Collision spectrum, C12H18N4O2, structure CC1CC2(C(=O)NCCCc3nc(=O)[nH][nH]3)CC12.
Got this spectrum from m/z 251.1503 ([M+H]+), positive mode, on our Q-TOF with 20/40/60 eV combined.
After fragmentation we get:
77.039; 157 "C6H5+"
79.054; 415 "C6H7+"
81.070; 438 "C6H9+"
109.065; 1000 "C7H9O+"
126.067; 222 "C5H8N3O+"
143.093; 130 "C5H11N4O+"
251.149; 113 "C12H19N4O2+"
Collision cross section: 162.8
